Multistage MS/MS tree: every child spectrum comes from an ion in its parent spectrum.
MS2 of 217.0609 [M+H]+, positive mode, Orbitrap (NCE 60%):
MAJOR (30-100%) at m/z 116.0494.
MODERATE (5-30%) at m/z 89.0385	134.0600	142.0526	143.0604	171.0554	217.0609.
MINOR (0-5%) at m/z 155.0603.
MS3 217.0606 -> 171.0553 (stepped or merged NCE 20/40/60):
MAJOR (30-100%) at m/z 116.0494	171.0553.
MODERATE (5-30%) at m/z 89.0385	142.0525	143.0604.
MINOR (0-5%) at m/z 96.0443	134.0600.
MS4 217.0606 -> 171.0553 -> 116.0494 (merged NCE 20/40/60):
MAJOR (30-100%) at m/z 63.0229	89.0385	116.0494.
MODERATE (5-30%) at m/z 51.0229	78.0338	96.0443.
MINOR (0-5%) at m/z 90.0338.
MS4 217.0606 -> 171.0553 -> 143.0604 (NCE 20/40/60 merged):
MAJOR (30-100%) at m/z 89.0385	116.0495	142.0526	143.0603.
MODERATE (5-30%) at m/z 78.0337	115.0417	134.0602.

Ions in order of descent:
C11H9N2O3+ -(CH2O2)-> C10H7N2O+ -(C2HNO)-> C8H6N+
C11H9N2O3+ -(CH2O2)-> C10H7N2O+ -(CO)-> C9H7N2+
{"formula": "C11H8N2O3", "smiles": "O=C(O)c1ccc(-c2ccccn2)[nH]c1=O"}
